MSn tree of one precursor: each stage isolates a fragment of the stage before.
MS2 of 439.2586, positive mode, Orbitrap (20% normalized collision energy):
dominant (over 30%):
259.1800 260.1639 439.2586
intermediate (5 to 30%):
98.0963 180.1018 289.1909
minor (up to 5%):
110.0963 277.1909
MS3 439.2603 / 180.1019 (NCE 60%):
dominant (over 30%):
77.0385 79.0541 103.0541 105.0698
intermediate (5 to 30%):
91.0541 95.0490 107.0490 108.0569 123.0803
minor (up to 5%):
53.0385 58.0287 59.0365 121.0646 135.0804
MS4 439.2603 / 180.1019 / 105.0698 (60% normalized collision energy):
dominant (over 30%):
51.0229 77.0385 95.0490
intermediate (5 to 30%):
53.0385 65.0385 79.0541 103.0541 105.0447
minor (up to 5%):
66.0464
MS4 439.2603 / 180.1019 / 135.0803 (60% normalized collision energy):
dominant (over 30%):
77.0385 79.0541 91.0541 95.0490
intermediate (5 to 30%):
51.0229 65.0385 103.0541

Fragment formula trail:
C26H35N2O4+, minus C16H21NO2 gives C10H14NO2+, minus C2H5NO2 gives C8H9+
C26H35N2O4+, minus C16H21NO2 gives C10H14NO2+, minus CH3NO gives C9H11O+
{"adduct": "[M+H]+", "formula": "C26H34N2O4", "smiles": "Cc1ccc(C)c(OCC(=O)NC2CCCCC2NC(=O)COc2cc(C)ccc2C)c1"}
